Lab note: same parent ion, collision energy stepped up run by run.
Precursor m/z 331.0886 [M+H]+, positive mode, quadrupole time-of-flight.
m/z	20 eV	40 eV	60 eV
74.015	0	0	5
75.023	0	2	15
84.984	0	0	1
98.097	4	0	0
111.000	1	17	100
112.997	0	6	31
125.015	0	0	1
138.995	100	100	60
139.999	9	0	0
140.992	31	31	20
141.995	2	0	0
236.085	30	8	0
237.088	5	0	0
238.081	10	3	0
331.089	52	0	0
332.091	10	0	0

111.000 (C6H4Cl+) becomes the base peak at high energy, while 138.995 (C7H4ClO+) holds that role at low energy.
Question: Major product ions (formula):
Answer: 236.085 C13H15ClNO+, 138.995 C7H4ClO+, 111.000 C6H4Cl+, 75.023 C6H3+
Question: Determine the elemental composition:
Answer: C14H19ClN2O3S
Question: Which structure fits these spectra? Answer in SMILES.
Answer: CS(=O)(=O)NCC1CCCCN1C(=O)c1ccccc1Cl
